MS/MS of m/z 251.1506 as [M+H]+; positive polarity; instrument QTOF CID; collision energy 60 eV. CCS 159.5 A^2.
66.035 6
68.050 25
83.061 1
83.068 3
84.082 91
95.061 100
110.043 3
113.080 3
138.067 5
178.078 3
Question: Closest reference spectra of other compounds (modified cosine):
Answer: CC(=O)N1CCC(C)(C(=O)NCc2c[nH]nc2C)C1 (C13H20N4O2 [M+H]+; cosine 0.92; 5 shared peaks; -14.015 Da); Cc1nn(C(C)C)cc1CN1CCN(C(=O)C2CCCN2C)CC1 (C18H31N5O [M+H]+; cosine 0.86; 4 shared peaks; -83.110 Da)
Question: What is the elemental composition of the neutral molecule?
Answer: C12H18N4O2
Question: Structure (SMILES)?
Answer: CC1(C(=O)NCc2c[nH]nc2C)CCCNC1=O
